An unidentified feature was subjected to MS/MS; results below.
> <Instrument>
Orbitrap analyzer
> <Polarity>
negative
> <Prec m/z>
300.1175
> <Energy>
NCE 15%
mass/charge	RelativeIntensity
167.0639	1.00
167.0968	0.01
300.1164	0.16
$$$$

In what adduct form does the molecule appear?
[M-H]-
Which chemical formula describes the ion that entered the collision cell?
C16H18N3OS-
Molecular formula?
C16H19N3OS
Which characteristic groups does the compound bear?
urea, benzene ring, thiazole
Inferred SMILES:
CC1CCc2nc(NC(=O)Nc3ccc(C)cc3)sc2C1
